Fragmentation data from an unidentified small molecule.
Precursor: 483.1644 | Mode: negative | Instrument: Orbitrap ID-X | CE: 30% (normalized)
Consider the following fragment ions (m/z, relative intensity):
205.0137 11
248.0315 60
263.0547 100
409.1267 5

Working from [M+HCOO]-: M = 483.1644 - 44.9982 = 438.1662 Da.
Accurate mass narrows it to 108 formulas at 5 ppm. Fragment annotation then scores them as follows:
C24H29F3S2 -0.2 ppm, 100%
C18H23FN6O6 -0.3 ppm, 100%
C22H26N6S2 +0.4 ppm, 100%
C24H21F3N4O -1.3 ppm, 100%
C25H26O7 -3.8 ppm, 100%
Rather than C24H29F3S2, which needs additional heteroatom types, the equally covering C25H26O7 is selected (-3.8 ppm, RDBE 13).
Fragment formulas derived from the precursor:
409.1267 C23H21O7-, loss of C3H6O2
263.0547 C13H11O6-, loss of C13H16O3
248.0315 C12H8O6-, loss of C14H19O3
Putative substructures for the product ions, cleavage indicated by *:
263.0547 *C1(C(=O)OC)OC(=O)C(OC)=C1c1ccc(O)cc1
NP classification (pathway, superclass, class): Shikimates and Phenylpropanoids; Lignans; Neolignans
What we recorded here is 2-O-methylbutyrolactone I, with formula C25H26O7 and SMILES COC(=O)C1(Cc2ccc(O)c(CC=C(C)C)c2)OC(=O)C(OC)=C1c1ccc(O)cc1.
